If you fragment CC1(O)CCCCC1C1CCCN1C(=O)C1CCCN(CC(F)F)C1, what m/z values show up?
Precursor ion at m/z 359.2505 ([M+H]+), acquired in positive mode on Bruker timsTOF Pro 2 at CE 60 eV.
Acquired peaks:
strong (>30%): 148.0939 [C7H12F2N+]
medium (5-30%): 120.0625 [C5H8F2N+] 108.0624 [C4H8F2N+] 92.0312 [C3H4F2N+] 70.0652 [C4H8N+]
weak (<5%): 94.0468 [C3H6F2N+] 176.0884 [C8H12F2NO+] 146.0782 [C7H10F2N+]
